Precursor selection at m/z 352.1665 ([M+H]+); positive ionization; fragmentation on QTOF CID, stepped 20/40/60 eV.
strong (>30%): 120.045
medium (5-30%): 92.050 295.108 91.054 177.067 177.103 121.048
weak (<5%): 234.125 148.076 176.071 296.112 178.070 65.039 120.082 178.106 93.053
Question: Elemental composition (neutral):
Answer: C20H21N3O3
Question: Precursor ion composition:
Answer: C20H22N3O3+
Question: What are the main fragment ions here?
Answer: 295.108 C17H15N2O3+; 234.125 C12H16N3O2+; 177.103 C10H13N2O+; 177.067 C9H9N2O2+; 148.076 C9H10NO+; 120.045 C7H6NO+; 92.050 C6H6N+; 91.054 C7H7+
Question: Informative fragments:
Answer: 91.054 = benzyl/tropylium
Question: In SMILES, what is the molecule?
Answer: O=C(Cc1ccccc1)NCC(=O)Nc1ccc(C(=O)NC2CC2)cc1
